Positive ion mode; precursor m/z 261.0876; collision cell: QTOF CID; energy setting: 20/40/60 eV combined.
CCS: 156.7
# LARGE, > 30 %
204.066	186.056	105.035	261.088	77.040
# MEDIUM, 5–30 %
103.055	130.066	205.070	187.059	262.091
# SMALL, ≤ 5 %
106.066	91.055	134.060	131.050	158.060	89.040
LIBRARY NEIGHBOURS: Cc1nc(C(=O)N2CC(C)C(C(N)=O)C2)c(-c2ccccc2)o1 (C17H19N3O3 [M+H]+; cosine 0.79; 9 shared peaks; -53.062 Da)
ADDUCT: [M+H]+
NEUTRAL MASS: 260.0797
CANDIDATE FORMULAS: C6H18ClN4O3P (-0.7 ppm), C13H12N2O4 (+2.4 ppm), C9H18ClFO5 (-9.1 ppm); 29 CHNOPSFCl formulas within 10 ppm
FORMULA: C13H12N2O4
SMILES: Cc1noc(-c2ccccc2)c1C(=O)OCC(N)=O
